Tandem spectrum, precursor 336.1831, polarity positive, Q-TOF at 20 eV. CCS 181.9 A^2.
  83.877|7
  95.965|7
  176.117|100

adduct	[M+H]+
formula	C19H21N5O
smiles	c1ccc(-c2noc(CCN3CCN(c4ccccn4)CC3)n2)cc1
